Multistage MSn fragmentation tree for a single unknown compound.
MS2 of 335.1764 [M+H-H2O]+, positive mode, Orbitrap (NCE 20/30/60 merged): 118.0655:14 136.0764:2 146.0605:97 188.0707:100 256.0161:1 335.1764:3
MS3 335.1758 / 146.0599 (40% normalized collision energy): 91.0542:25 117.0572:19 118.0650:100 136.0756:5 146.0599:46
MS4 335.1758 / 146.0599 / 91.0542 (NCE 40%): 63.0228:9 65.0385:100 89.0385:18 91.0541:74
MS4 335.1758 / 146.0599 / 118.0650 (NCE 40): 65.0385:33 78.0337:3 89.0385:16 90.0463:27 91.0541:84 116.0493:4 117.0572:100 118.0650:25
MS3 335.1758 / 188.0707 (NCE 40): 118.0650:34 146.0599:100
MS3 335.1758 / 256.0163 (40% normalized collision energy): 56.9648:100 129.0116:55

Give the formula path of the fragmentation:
C21H23N2O2+, minus C12H15NO gives C9H8NO+, minus C2HNO gives C7H7+
C21H23N2O2+, minus C12H15NO gives C9H8NO+, minus CO gives C8H8N+
C21H23N2O2+, minus C10H13N gives C11H10NO2+
{"formula": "C21H24N2O3", "smiles": "C(O)(CNC(=O)c1ccc2c(c1)CCN2C(C)=O)c1cc(C)cc(C)c1"}
